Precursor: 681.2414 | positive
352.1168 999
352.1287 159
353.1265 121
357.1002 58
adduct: [2M+Na]+
formula: C18H19NO5
rdbe: 10
instrument: Bruker timsTOF Pro 2
collision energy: 40 eV
ccs: 270.2
